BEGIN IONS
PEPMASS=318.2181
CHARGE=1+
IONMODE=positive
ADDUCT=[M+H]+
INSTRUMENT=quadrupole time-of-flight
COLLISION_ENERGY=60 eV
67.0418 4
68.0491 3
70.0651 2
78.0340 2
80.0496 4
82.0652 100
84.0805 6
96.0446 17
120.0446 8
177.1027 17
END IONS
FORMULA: C18H27N3O2
SMILES: n1cccc(OC2CCN(CC(=O)NCC3CCCCC3)C2)c1
NAME: N-(cyclohexylmethyl)-2-[3-(pyridin-3-yloxy)pyrrolidin-1-yl]acetamide
